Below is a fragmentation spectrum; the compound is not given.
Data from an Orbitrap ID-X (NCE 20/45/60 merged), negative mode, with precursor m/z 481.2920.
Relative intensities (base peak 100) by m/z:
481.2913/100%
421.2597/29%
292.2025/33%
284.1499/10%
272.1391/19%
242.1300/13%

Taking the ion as [M-H]-, the neutral mass is 481.2920 + 1.0073 = 482.2993 Da.
At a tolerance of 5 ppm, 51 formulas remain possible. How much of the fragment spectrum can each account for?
C20H39N10O2P -0.5 ppm, 100%
C21H39ClN10O -0.8 ppm, 90%
C23H42ClF3N4O -1.3 ppm, 90%
C26H38N6O3 -2.6 ppm, 100%
Tied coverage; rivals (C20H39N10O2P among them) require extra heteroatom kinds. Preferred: C26H38N6O3, -2.6 ppm, RDBE 11.
Can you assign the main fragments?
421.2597 C25H33N4O2-, loss of CH4N2O
292.2025 C16H26N3O2-, loss of C10H11N3O
284.1499 C15H18N5O-, loss of C11H19NO2
272.1391 C15H18N3O2-, loss of C11H19N3O
242.1300 C14H16N3O-, loss of C12H21N3O2
Solution: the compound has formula C26H38N6O3 and SMILES NC(=O)C(Cc1ccccc1)NC(=O)C(CCCN=C(N)N)NC(=O)C12CC3CC(CC(C3)C1)C2.
